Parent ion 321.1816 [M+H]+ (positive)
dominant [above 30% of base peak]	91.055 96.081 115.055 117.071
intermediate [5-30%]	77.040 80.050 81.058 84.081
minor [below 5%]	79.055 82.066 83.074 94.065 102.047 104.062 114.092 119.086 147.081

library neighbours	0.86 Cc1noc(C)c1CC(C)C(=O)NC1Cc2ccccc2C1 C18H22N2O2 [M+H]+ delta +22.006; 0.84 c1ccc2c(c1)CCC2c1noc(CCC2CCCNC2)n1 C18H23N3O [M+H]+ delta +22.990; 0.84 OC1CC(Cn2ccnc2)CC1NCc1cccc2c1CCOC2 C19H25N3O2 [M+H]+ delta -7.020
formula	C17H24N2O4
fragments	117.071 C9H9+; 115.055 C9H7+; 96.081 C6H10N+; 91.055 C7H7+; 81.058 C5H7N+
diagnostic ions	91.055 = benzyl/tropylium, 84.081 = tetrahydropyridinium (piperidine type), 77.040 = phenyl
smiles	O=C(NCc1cccc2c1CCOC2)N1CCC(O)C(CO)C1
instrument	Bruker timsTOF Pro 2
collision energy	60 eV
ccs	171.8
